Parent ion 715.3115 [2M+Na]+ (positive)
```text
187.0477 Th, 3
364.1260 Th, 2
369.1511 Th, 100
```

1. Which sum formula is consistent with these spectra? C15H21F3N4O2
2. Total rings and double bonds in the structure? 6
3. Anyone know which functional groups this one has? methoxy, tertiary amine, urea, pyridine, piperazine, trifluoromethyl
4. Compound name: N-[(6-methoxypyridin-2-yl)methyl]-3-methyl-4-(2,2,2-trifluoroethyl)piperazine-1-carboxamide
5. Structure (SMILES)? COc1cccc(CNC(=O)N2CCN(CC(F)(F)F)C(C)C2)n1
6. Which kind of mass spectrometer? Bruker timsTOF Pro 2
7. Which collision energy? 20/40/60 eV combined
8. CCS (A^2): 251.3
